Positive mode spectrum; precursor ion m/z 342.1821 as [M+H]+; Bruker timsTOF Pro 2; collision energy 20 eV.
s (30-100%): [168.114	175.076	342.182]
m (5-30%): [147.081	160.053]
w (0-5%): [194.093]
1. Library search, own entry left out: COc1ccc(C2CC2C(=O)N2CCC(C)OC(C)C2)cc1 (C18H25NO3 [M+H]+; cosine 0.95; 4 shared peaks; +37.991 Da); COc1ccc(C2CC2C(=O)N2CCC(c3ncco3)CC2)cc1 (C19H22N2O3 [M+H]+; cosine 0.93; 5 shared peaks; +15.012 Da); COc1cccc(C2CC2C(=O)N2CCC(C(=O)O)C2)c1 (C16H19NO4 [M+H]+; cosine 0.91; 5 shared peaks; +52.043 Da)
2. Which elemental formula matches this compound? C19H23N3O3
3. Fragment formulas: 194.093 C9H12N3O2+; 175.076 C11H11O2+; 168.114 C8H14N3O+; 160.053 C8H6N3O+; 147.081 C10H11O+
4. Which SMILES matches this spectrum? COc1ccccc1C1CC1C(=O)N1CCCC(c2nc(C)no2)C1
